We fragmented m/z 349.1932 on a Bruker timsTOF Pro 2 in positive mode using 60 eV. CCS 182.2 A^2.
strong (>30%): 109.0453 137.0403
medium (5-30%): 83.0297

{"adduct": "[M+H]+", "neutral_mass": "348.1849", "candidate_formulas": "C19H25FN2O3 (+2.9 ppm), C16H30Cl2N4 (+3.4 ppm), C14H26ClFN6O (+5.3 ppm), C16H26F6O (-8.2 ppm), C24H25FO (-8.7 ppm); 41 CHNOPSFCl formulas within 10 ppm", "formula": "C19H25FN2O3", "precursor_ion": "C19H26FN2O3+", "fragments": "137.0403 C8H6FO+, 109.0453 C7H6F+", "diagnostic_ions": "109.0453 = fluorobenzyl", "groups": "amide; benzene ring; piperidine; aryl fluoride", "name": "(2R,3R)-2-{[1-(3-fluoro-5-methylbenzoyl)piperidin-4-yl]methyl}oxolane-3-carboxamide", "smiles": "Cc1cc(F)cc(C(=O)N2CCC(CC3OCCC3C(N)=O)CC2)c1"}
